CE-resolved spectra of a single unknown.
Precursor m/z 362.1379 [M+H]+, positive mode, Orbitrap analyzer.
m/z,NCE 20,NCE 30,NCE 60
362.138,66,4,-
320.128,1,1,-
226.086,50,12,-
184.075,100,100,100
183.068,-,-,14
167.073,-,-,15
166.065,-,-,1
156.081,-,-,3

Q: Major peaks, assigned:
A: 226.086 C14H12NO2+, 184.075 C12H10NO+, 183.068 C12H9NO+, 167.073 C12H9N+
Q: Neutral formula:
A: C22H19NO4
Q: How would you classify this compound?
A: Benzene and substituted derivatives / Diphenylmethanes
Q: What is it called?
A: bisacodyl
Q: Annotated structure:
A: CC(=O)Oc1ccc(C(c2ccc(OC(C)=O)cc2)c2ccccn2)cc1
